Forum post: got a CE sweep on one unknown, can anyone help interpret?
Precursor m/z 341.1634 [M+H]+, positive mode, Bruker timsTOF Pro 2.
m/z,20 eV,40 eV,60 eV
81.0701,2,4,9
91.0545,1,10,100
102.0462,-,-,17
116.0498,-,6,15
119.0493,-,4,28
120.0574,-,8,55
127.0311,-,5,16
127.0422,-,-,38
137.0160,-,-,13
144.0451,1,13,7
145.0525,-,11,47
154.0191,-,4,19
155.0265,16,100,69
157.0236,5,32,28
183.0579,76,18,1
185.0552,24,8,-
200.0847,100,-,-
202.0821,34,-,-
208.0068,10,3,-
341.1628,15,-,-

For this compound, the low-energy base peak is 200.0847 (C10H15ClNO+) and the high-energy base peak is 91.0545 (C7H7+).
Formula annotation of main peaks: 200.0847 C10H15ClNO+, 183.0579 C10H12ClO+, 155.0265 C8H8ClO+, 154.0191 C8H7ClO+, 144.0451 C9H6NO+, 137.0160 C8H6Cl+, 127.0311 C7H8Cl+, 119.0493 C8H7O+
MolecularFormula: C17H25ClN2O3
Structure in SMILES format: CCOc1ccc(Cl)cc1CCNC(=O)NC1CCC(O)CC1
